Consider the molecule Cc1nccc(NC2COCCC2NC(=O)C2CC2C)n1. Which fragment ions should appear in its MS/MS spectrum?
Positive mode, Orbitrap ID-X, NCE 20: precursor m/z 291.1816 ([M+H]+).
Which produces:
{"peak_list": [[291.1818,100,"C15H23N4O2+"],[138.0910,15,"C8H12NO+"],[273.1708,13,"C15H21N4O+"],[154.0971,8,"C7H12N3O+"],[196.0900,7],[192.1130,6,"C10H14N3O+"],[209.1397,5,"C10H17N4O+"],[137.0706,3,"C7H9N2O+"]]}
